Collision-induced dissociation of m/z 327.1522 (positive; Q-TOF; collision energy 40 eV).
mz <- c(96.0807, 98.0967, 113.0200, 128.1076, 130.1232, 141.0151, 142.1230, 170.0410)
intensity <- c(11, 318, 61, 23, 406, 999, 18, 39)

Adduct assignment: [M+H]+. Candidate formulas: C9H20F2N8OS (+0.1 ppm), C16H20F2N2O3 (+2.2 ppm), C13H25Cl2FN4 (+2.7 ppm), C9H17F3N8O2 (+7.0 ppm); 42 CHNOPSFCl formulas within 10 ppm. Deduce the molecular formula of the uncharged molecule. C16H20F2N2O3. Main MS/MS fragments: 170.0410 C8H6F2NO+; 141.0151 C7H3F2O+; 130.1232 C7H16NO+; 113.0200 C6H3F2+; 98.0967 C6H12N+. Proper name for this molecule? 3,5-difluoro-N-{2-[3-(methoxymethyl)piperidin-1-yl]-2-oxoethyl}benzamide. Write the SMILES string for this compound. COCC1CCCN(C(=O)CNC(=O)c2cc(F)cc(F)c2)C1.
